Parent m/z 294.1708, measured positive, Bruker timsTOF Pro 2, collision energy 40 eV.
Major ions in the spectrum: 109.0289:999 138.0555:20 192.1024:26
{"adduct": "[M+H]+", "neutral_mass": "293.1627", "formula": "C16H23NO4", "smiles": "Cc1ccoc1C(=O)N1CCC(OCC2CCOC2)CC1"}
